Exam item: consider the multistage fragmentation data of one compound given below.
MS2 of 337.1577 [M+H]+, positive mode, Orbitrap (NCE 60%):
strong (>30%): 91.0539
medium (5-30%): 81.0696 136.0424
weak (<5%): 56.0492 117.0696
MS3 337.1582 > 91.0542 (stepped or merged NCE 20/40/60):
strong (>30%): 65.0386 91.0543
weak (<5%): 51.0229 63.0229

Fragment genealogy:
C17H25N2O3S+ -(C10H18N2O3S)-> C7H7+
Q: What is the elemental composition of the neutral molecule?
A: C17H24N2O3S
Q: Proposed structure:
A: O=C(NC(c1ccccc1)C1CCCC1)N1CCS(=O)(=O)CC1
